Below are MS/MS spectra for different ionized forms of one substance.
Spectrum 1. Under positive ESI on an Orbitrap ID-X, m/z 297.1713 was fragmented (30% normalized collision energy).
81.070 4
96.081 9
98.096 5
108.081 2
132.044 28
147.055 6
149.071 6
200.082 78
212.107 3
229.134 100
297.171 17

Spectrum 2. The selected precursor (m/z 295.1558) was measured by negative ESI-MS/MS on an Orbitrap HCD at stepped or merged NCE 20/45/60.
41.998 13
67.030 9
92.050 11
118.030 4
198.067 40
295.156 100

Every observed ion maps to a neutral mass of 296.1640 from 297.1713 as [M+H]+; 296.1631 from 295.1558 as [M-H]-.
Formula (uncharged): C17H20N4O. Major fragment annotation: from the [M-H]- precursor, 198.067 C11H8N3O-, 118.030 C7H4NO-, 92.050 C6H6N-, 67.030 C3H3N2-, 41.998 CNO-. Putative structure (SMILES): O=C(Nc1cccc(Cn2ccnc2)c1)N1C2CCC1CC2.
